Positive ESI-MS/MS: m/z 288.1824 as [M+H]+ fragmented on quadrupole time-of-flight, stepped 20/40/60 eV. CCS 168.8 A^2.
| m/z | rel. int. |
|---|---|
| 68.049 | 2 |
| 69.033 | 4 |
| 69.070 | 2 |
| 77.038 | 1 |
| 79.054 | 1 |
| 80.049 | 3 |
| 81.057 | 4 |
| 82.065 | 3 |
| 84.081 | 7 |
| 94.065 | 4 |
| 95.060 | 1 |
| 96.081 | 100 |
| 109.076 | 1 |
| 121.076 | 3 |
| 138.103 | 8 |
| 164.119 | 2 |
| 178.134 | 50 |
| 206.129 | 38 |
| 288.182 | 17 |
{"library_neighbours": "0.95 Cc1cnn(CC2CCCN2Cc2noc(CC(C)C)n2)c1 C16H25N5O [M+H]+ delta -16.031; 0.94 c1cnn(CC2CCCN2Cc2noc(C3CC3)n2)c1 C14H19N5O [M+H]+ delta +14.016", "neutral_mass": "287.1746", "candidate_formulas": "C7H23ClFN9 (+0.8 ppm), C15H21N5O (+1.8 ppm), C15H29NS2 (+3.4 ppm), C10H21F4N5 (+6.3 ppm); 10 CHNOPSFCl formulas within 10 ppm", "formula": "C15H21N5O", "groups": "tertiary amine; pyrrolidine; pyrazole", "smiles": "Cc1cnn(CC2CCCN2Cc2noc(C3CC3)n2)c1"}
